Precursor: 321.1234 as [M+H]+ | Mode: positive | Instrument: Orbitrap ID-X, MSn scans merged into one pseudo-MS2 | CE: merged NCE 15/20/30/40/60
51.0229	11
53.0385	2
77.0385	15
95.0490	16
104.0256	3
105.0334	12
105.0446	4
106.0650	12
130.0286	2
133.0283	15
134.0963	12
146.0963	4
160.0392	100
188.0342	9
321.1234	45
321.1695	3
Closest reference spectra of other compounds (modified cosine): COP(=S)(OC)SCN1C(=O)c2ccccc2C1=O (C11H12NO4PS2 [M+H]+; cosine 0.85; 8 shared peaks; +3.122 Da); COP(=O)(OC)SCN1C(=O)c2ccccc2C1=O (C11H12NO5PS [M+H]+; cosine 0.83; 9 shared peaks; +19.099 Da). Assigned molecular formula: C19H16N2O3. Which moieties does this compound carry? amide; imide; benzene ring. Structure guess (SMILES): c1ccc2c(c1)N(C(=O)CN1C(=O)c3ccccc3C1=O)CCC2.
